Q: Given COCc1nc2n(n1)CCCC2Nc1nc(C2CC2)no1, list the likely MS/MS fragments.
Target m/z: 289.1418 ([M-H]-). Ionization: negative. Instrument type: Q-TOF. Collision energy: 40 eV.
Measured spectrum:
> 30 %: 112.0517	138.0677. 5–30 %: 80.0252	106.0408	124.0517	164.0834	166.0992	206.1048. ≤ 5 %: 82.0403	108.0571	123.0438	137.0476	289.1414.
